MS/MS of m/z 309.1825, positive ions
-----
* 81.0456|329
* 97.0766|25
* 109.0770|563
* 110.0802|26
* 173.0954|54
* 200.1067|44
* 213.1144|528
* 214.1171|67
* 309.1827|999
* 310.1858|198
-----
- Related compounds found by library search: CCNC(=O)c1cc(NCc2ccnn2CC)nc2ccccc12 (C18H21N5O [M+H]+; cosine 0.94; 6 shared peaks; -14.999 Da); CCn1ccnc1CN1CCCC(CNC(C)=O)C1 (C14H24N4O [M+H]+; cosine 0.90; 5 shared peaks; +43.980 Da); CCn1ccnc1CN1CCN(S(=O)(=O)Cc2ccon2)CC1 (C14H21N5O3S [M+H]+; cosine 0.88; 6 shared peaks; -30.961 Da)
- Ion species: [M+H]+
- Monoisotopic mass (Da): 308.1749
- Formula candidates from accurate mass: C17H20N6 (+0.9 ppm), C14H29FN2S2 (-1.3 ppm), C16H24F4O (-3.6 ppm), C21H24O2 (-7.8 ppm); 22 CHNOPSFCl formulas within 10 ppm
- Which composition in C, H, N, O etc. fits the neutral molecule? C17H20N6
- The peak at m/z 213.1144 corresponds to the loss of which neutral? C5H8N2
- In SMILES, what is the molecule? c1ccc(NCc2cnn(CC)c2)cc1-c1nc(C2CC2)n[nH]1
- Compound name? 3-(3-cyclopropyl-1H-1,2,4-triazol-5-yl)-N-[(1-ethyl-1H-pyrazol-4-yl)methyl]aniline
- Instrument: Bruker timsTOF Pro 2
- Energy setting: stepped 20/40/60 eV
- CCS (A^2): 170.5
